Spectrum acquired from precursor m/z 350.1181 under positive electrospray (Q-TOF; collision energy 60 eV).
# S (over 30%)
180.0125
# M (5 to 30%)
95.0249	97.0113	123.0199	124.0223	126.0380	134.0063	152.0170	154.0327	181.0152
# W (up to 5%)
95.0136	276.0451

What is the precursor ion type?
[M+H]+
Name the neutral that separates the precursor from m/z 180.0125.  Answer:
C8H14N2O2
Formula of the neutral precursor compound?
C16H19N3O4S
What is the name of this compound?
methyl 4,5-dimethyl-2-(6-oxo-1-propyl-1,6-dihydropyridazine-3-amido)thiophene-3-carboxylate
Structure, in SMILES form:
CCCn1nc(C(=O)Nc2sc(C)c(C)c2C(=O)OC)ccc1=O
